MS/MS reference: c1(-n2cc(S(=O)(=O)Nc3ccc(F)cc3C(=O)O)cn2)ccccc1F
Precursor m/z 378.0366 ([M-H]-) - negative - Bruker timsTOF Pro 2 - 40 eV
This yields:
159.036:1000
141.046:483
161.053:436
211.068:102
243.074:88
223.067:63
222.998:50
95.031:38
133.033:38
140.038:38
109.034:33
110.041:32
120.025:29
334.046:28
Collision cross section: 178.0
